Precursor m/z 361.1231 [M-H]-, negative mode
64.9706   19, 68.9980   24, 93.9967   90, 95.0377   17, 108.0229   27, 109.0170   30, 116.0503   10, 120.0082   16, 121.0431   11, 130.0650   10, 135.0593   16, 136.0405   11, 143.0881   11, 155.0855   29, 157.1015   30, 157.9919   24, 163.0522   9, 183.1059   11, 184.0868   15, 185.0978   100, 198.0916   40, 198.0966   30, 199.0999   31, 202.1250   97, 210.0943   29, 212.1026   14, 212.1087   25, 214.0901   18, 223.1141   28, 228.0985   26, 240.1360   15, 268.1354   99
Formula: C18H22N2O4S
Fragments: 268.1354 C17H18NO2-; 202.1250 C13H16NO-; 198.0916 C13H12NO-; 185.0978 C13H13O-; 93.9967 CH4NO2S-
Smiles: CCc1ccc(CN(C(=O)c2coc(S(=O)(=O)NC)c2)C2CC2)cc1
Instrument: Bruker timsTOF Pro 2
Collision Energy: 40 eV
Ccs: 197.7
